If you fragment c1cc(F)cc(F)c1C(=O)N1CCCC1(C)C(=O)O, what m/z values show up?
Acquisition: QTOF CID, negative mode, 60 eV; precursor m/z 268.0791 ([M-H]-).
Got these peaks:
73.0086: 22 C6H-, 93.0146: 100 C6H2F-, 110.0165: 22, 111.0262: 16, 113.0212: 3 C6H3F2-, 113.0232: 2 C5H5O3-, 116.0144: 3 C7H2NO-, 136.0220: 2
